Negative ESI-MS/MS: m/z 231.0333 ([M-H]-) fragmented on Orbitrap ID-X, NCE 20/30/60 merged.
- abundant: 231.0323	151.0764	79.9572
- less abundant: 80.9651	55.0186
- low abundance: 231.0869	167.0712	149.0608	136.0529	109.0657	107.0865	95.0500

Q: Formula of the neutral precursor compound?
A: C9H12O5S
Q: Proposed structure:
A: Cc1cc(OS(=O)(=O)O)c(C)c(O)c1C
